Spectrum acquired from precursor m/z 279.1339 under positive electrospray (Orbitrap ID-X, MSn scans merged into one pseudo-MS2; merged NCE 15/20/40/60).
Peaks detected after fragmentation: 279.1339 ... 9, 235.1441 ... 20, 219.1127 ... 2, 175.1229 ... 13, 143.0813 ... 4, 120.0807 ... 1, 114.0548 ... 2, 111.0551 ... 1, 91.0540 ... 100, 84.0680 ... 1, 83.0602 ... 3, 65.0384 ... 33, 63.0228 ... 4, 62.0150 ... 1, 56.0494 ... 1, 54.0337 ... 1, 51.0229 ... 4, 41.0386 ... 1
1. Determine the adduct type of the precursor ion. [M+H]+
2. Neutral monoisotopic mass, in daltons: 278.1267
3. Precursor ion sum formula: C14H19N2O4+
4. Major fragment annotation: 235.1441 C13H19N2O2+, 175.1229 C11H15N2+, 143.0813 C6H11N2O2+, 91.0540 C7H7+, 83.0602 C4H7N2+, 51.0229 C4H3+
5. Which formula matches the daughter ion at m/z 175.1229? C11H15N2+
6. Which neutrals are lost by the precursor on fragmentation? CO2 (carbon dioxide) to 235.1441
7. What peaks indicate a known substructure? 91.0540 = benzyl/tropylium
8. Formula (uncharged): C14H18N2O4
9. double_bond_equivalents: 7
10. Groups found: ester; methoxy; secondary amine; carbamate; benzene ring; piperazine
11. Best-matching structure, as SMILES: COC(=O)C1CNCCN1C(=O)OCc1ccccc1
